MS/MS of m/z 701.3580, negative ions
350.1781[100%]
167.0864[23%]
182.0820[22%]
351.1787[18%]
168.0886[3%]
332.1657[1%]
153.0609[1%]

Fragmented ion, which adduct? [2M-H]-
Which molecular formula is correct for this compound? C22H25NO3
Determine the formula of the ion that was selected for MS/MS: C44H49N2O6-
Anyone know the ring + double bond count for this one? 11
Key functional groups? carboxylic acid, amide, benzene ring
What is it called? 4-[(2,2-diphenylethyl)carbamoyl]cyclohexane-1-carboxylic acid
Canonical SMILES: O=C(O)C1CCC(C(=O)NCC(c2ccccc2)c2ccccc2)CC1
Instrument: Bruker timsTOF Pro 2
Which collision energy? stepped 20/40/60 eV
Collision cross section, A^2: 278.2
